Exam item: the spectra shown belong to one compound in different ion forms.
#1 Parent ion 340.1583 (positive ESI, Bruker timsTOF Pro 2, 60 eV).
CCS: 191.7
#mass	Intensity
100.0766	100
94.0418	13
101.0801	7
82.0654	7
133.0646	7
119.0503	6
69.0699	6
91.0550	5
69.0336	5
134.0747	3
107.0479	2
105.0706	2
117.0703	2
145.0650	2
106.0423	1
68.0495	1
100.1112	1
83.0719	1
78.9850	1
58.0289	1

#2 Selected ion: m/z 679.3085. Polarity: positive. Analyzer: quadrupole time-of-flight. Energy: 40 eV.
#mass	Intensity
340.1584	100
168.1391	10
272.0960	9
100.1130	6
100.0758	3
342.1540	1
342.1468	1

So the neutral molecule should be 339.1510 from 340.1583 as [M+H]+; 339.1506 from 679.3085 as [2M+H]+.
1. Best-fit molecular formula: C17H25NO4S
2. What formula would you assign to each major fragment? from the [M+H]+ precursor, 133.0646 C9H9O+, 119.0503 C8H7O+, 100.0766 C5H10NO+, 94.0418 C6H6O+, 82.0654 C5H8N+
3. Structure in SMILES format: CN(C(=O)CCCOc1ccc(S(C)(=O)=O)cc1)C1CCCC1
